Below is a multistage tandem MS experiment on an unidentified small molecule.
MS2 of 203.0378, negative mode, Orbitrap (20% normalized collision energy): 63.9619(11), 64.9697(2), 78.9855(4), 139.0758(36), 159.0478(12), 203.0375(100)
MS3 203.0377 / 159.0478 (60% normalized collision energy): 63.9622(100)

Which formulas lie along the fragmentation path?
C8H11O4S-, minus CO2 gives C7H11O2S-
ADDUCT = [M-H]-
FORMULA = C8H12O4S
SMILES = C1CC2(C(=O)O)CCC(C2)S1(=O)=O
